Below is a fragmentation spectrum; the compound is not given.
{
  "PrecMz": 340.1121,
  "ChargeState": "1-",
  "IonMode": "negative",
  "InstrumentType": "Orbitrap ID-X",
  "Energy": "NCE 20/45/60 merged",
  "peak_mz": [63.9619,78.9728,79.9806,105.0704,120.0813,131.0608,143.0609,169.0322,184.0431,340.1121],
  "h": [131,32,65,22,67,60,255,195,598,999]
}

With [M-H]- as the ion type, we get M = 340.1121 + 1.0073 = 341.1194.
Candidates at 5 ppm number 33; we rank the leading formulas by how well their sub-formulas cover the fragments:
C18H19N3O2S -1.2 ppm, 100%
C15H20FN3O3S -4.6 ppm, 100%
C10H15N9O5 -0.7 ppm, 84%
C16H13F2N7 -2.0 ppm, 84%
Fragment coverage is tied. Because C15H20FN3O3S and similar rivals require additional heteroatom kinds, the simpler C18H19N3O2S is chosen (-1.2 ppm; RDBE 11).
My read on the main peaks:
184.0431 C8H10NO2S-, loss of C10H8N2
169.0322 C8H9O2S-, loss of C10H9N3
143.0609 C9H7N2-, loss of C9H11NO2S
131.0608 C8H7N2-, loss of C10H11NO2S
79.9806 H2NO2S-, loss of C18H16N2
78.9728 HNO2S-, loss of C18H17N2
63.9619 O2S-, loss of C18H18N3
Portions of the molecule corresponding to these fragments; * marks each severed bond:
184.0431 *N(*)S(=O)(=O)c1cc(C)ccc1C
169.0322 *S(=O)(=O)c1cc(C)ccc1C
131.0608 *C(*)c1nc2ccccc2[nH]1
We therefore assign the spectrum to Cc1ccc(C)c(S(=O)(=O)N2CC(c3nc4ccccc4[nH]3)C2)c1, a compound of formula C18H19N3O2S.
